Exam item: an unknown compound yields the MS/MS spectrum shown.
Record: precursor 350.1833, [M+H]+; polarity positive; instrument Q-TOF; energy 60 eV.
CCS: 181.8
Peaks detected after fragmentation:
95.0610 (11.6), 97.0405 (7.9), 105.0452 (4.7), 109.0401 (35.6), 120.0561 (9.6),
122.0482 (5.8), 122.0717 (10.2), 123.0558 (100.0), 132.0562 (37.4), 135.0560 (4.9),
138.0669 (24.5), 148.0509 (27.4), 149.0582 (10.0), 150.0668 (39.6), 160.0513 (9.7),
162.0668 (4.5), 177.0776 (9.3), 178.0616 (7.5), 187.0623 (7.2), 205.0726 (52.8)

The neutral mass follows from [M+H]+ as 350.1833 - 1.0073 = 349.1760 Da.
Only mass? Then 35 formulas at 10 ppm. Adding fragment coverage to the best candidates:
C16H23N5O4 +2.9 ppm, 100%
C14H20FN9O -4.2 ppm, 100%
C14H28F4NO2P -9.6 ppm, 91%
Fragment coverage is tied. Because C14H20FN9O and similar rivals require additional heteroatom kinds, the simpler C16H23N5O4 is chosen (+2.9 ppm; RDBE 8).
Assign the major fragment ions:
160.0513 C8H6N3O+, loss of C8H18N2O3
150.0668 C7H8N3O+, loss of C9H16N2O3
148.0509 C7H6N3O+, loss of C9H18N2O3
138.0669 C6H8N3O+, loss of C10H16N2O3
132.0562 C7H6N3+, loss of C9H18N2O4
123.0558 C6H7N2O+, loss of C10H17N3O3
122.0717 C6H8N3+, loss of C10H16N2O4
109.0401 C5H5N2O+, loss of C11H19N3O3
95.0610 C5H7N2+, loss of C11H17N3O4
Portions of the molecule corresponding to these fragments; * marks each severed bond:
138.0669 *Cc1nn(C)cc1C(=O)N*
123.0558 *c1cn(C)nc1COC
109.0401 *Oc1cnn(CC)c1
95.0610 *c1cnn(CC)c1
Identified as C1OCC(NC(=O)c2cn(C)nc2COC)C1Oc1cnn(CC)c1 (molecular formula C16H23N5O4).
